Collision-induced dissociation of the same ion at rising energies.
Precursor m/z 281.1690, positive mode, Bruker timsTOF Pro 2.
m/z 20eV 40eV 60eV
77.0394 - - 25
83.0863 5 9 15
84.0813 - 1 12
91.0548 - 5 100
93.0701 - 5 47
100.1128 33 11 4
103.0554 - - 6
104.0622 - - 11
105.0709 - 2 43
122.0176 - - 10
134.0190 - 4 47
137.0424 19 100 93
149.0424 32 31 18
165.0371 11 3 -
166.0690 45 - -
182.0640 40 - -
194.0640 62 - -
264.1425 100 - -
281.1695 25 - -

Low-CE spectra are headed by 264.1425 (C15H22NOS+); high-CE spectra are headed by 91.0548 (C7H7+).
{"adduct": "[M+H]+", "fragments": "264.1425 C15H22NOS+; 182.0640 C9H12NOS+; 165.0371 C9H9OS+; 149.0424 C9H9S+; 137.0424 C8H9S+; 134.0190 C8H6S+; 100.1128 C6H14N+; 93.0701 C7H9+", "formula": "C15H24N2OS", "smiles": "Cc1ccccc1SCC(=O)NC(C)(CN)C(C)C"}
